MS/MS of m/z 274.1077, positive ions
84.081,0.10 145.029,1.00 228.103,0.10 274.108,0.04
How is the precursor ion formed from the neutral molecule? [M+H]+. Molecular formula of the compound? C15H15NO4. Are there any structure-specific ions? 84.081 = tetrahydropyridinium (piperidine type). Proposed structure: c1cccc2occ(C(=O)N3CCCCC3C(=O)O)c12. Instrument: Bruker timsTOF Pro 2. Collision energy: 20 eV. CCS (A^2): 159.6.
